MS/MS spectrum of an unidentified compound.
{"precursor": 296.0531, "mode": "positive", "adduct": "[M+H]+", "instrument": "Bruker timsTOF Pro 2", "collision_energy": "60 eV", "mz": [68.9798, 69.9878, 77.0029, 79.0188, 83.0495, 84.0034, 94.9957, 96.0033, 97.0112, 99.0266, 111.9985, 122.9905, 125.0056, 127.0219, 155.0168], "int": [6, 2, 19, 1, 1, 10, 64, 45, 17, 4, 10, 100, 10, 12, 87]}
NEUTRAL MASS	295.0449
PRECURSOR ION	C12H14N3O2S2+
FRAGMENTS	155.0168 C7H7O2S+; 122.9905 C6H3OS+; 97.0112 C5H5S+; 96.0033 C5H4S+; 94.9957 C5H3S+
FORMULA	C12H13N3O2S2
RDBE	8
GROUPS	ester; methoxy; thioether; thiophene
SMILES	c1(C(=O)OC)cc(CSc2nnc(C3CC3)[nH]2)cs1
